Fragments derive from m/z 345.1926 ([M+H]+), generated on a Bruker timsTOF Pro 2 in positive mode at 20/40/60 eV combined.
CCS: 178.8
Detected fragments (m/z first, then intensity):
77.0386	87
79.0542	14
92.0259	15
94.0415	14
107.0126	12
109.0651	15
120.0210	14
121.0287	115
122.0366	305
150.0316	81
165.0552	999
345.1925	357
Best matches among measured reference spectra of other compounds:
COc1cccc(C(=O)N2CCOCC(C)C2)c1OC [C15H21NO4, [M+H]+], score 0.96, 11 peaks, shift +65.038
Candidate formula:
C18H24N4O3
What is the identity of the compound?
1-(2,3-dimethoxybenzoyl)-4-(4-ethyl-4H-1,2,4-triazol-3-yl)piperidine
Identify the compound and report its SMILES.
CCn1cnnc1C1CCN(C(=O)c2cccc(OC)c2OC)CC1
